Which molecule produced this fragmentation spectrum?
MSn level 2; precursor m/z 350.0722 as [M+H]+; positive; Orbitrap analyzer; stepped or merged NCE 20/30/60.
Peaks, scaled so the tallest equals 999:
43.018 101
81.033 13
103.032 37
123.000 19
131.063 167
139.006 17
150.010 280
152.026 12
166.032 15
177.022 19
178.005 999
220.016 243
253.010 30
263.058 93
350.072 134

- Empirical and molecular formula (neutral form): C16H16ClN3O2S
- Structural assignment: CCSC1=NCCN1C(=O)c1c(-c2ccccc2Cl)noc1C
